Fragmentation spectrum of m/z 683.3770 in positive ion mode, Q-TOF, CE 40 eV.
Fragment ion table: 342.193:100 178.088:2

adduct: [2M+H]+
formula: C18H23N5O2
fragments: 342.193 C18H24N5O2+
groups: amide; pyridine; piperazine; pyrimidine
smiles: CC(C)Cc1cc(C(=O)N2CCN(c3ncccn3)CC2)cc(O)n1
name: 6-(2-methylpropyl)-4-[4-(pyrimidin-2-yl)piperazine-1-carbonyl]pyridin-2-ol
